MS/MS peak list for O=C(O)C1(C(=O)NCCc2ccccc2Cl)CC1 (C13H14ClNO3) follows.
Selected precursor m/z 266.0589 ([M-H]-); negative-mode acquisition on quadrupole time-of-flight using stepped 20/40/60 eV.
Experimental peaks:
major: 266.0596 [C13H13ClNO3-],125.0161 [C7H6Cl-],84.0459 [C4H6NO-] | minor: 222.0686 [C12H13ClNO-]
Ion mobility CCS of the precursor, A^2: 163.2
